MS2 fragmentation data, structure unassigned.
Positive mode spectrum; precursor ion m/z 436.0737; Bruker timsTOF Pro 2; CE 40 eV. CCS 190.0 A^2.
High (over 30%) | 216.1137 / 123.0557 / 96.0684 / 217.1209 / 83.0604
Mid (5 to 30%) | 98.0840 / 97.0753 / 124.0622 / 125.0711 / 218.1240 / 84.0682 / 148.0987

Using [M+H]+, the arithmetic 436.0737 - 1.0073 gives 435.0664 Da for M.
Formula: C19H18ClN3O5S, +2.0 ppm, RDBE 12 (one of 304 candidates at 10 ppm).
Product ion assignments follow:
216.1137 C12H14N3O+, loss of C7H5ClO4S
125.0711 C6H9N2O+, loss of C13H10ClNO4S
123.0557 C6H7N2O+, loss of C13H12ClNO4S
84.0682 C4H8N2+, loss of C15H11ClNO5S
83.0604 C4H7N2+, loss of C15H12ClNO5S
So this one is 2-chloro-5-[(1,5-dimethyl-3-oxo-2-phenyl-2,3-dihydro-1H-pyrazol-4-yl)(methyl)sulfamoyl]benzoic acid, C19H18ClN3O5S, with SMILES Cc1c(N(C)S(=O)(=O)c2ccc(Cl)c(C(=O)O)c2)c(=O)n(-c2ccccc2)n1C.
